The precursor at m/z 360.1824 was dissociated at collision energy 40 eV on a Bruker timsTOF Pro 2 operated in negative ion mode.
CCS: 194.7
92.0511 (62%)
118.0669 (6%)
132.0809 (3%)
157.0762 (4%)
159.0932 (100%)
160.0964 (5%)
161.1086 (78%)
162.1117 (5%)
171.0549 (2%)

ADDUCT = [M-H]-
FORMULA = C21H23N5O
PRECURSOR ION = C21H22N5O-
FRAGMENTS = 161.1086 C10H13N2-; 159.0932 C10H11N2-; 92.0511 C6H6N-
RDBE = 13
SMILES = Cc1c(NC(=O)N2CCC(Nc3ccccc3)C2)cnn1-c1ccccc1
